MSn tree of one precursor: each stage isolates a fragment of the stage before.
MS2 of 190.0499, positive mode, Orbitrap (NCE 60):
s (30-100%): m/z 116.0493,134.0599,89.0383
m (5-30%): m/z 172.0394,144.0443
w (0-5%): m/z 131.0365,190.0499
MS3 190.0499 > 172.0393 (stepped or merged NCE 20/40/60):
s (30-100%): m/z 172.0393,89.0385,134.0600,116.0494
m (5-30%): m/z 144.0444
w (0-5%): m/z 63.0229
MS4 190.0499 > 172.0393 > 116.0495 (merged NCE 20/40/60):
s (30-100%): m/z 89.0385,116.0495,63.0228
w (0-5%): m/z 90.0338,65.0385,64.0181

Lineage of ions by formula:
C10H8NO3+ -(H2O)-> C10H6NO2+ -(C2O2)-> C8H6N+
ADDUCT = [M+H]+
FORMULA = C10H7NO3
SMILES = O=C(O)c1ccc2cccnc2c1O
